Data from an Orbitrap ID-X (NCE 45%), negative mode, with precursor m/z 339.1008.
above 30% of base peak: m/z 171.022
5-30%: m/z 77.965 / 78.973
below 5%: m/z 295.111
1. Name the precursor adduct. [M-H]-
2. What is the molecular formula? C15H20N2O5S
3. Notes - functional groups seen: lactone, amide, sulfonamide, benzene ring
4. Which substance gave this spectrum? 3-(5,5-dimethyl-2-oxooxolan-3-yl)-N-(4-sulfamoylphenyl)propanamide
5. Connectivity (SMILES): CC1(C)CC(CCC(=O)Nc2ccc(S(N)(=O)=O)cc2)C(=O)O1
